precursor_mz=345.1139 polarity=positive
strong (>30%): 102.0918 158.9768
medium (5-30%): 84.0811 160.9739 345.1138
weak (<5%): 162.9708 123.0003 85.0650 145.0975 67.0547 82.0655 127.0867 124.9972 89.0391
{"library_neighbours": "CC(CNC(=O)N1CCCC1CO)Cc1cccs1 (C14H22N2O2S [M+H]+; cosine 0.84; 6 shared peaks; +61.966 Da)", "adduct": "[M+H]+", "candidate_formulas": "C10H19F3N6S2 (+0.4 ppm), C16H22Cl2N2O2 (+2.3 ppm), C16H25O2PS2 (+9.5 ppm); 92 CHNOPSFCl formulas within 10 ppm", "formula": "C16H22Cl2N2O2", "fragments": "158.9768 C7H5Cl2+, 102.0918 C5H12NO+, 84.0811 C5H10N+", "smiles": "CCCC(NC(=O)N1CCCC1CO)c1ccc(Cl)c(Cl)c1", "instrument": "Bruker timsTOF Pro 2", "collision_energy": "20/40/60 eV combined", "ccs": "186.7"}
